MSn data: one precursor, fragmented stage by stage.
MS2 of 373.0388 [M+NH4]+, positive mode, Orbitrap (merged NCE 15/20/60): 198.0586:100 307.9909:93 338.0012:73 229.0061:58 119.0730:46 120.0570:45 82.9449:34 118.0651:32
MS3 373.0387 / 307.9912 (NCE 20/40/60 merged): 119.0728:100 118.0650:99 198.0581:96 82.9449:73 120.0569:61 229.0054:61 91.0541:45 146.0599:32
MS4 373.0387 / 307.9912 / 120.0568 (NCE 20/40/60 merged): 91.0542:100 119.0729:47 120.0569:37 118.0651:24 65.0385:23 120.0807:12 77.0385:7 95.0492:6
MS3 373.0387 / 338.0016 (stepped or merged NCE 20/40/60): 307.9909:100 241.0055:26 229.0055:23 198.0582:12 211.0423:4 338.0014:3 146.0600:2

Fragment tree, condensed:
C12H19Cl2N2O5S+, minus CH7NO2 gives C11H12Cl2NO3S+
C12H19Cl2N2O5S+, minus H5NO gives C12H14Cl2NO4S+
formula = C12H15Cl2NO5S
smiles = CS(=O)(=O)c1ccc(C(O)C(CO)NC(=O)C(Cl)Cl)cc1
name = thiamphenicol
